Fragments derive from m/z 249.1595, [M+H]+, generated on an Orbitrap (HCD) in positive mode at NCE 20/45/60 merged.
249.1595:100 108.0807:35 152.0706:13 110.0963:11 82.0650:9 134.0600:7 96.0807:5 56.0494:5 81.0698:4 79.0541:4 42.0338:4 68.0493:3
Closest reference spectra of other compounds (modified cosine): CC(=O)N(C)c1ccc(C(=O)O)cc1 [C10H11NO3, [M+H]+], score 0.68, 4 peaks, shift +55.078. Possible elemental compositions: C14H20N2O2 (-1.0 ppm), C9H21ClN6 (+2.4 ppm), C7H20N8S (-3.8 ppm). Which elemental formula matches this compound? C14H20N2O2. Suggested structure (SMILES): c1c(C(=O)O)c(C)n(C2CN3CCC2CC3)c1C.
